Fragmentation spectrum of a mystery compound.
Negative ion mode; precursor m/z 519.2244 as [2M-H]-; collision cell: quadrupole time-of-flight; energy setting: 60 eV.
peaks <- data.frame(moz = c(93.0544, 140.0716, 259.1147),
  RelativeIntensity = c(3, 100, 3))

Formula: C14H16N2O3
Name: rac-(1R,2R,4S,5S)-4-[2-(pyridin-3-yl)acetamido]bicyclo[3.1.0]hexane-2-carboxylic acid
Smiles: O=C(Cc1cccnc1)NC1CC(C(=O)O)C2CC12
